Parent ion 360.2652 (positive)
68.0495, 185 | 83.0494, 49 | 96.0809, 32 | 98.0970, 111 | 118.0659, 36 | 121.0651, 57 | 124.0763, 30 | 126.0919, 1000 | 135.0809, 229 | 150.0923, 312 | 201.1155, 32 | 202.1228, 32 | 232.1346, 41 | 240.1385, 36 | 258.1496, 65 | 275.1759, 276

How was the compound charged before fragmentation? [M+H]+. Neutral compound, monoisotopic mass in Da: 359.2573. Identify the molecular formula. C21H33N3O2. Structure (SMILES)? COc1ccccc1C(CNC(=O)C(C)C1CCNC1)N1CCCCC1. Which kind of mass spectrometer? Bruker timsTOF Pro 2. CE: 40 eV. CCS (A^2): 189.8.
